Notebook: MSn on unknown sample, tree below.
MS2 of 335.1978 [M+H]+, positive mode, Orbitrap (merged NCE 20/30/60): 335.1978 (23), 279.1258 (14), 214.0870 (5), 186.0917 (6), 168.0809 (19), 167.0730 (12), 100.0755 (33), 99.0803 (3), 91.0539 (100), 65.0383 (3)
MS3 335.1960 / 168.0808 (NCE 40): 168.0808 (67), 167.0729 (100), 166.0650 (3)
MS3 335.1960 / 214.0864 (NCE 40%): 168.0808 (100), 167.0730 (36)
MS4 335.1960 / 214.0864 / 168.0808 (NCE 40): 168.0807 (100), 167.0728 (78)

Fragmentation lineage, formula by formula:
C18H27N2O4+, minus C6H17NO4 gives C12H10N+
C18H27N2O4+, minus C5H15NO2 gives C13H12NO2+, minus CH2O2 gives C12H10N+
1. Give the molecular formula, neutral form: C18H26N2O4
2. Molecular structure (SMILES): O=C(OCc1ccccc1)N1CCCC(O)(CN2CCOCC2)C1
